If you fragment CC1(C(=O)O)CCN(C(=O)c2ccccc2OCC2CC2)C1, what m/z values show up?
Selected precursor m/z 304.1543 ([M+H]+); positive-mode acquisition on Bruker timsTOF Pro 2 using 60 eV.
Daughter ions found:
121.0296 100 C7H5O2+
84.0815 44 C5H10N+
93.0340 29 C6H5O+
112.0767 9 C6H10NO+
82.0656 5 C5H8N+
105.0343 4 C7H5O+
133.0289 3 C8H5O2+
77.0391 2 C6H5+
91.0549 2 C7H7+
